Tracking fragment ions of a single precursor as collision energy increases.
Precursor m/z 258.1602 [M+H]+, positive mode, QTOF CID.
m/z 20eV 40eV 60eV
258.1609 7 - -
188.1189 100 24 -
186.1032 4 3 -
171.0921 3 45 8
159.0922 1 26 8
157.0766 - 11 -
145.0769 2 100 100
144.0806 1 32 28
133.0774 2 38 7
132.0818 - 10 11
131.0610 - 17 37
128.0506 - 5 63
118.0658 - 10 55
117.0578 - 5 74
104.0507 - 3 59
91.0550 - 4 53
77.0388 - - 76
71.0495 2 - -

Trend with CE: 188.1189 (C11H14N3+) dominant early, 145.0769 (C9H9N2+) dominant late.
{"fragments": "188.1189 C11H14N3+; 171.0921 C11H11N2+; 159.0922 C10H11N2+; 157.0766 C10H9N2+; 145.0769 C9H9N2+; 144.0806 C10H10N+; 133.0774 C8H9N2+; 132.0818 C9H10N+", "formula": "C15H19N3O", "smiles": "CC(C)C(=O)N1CCN(c2ccccc2C#N)CC1"}
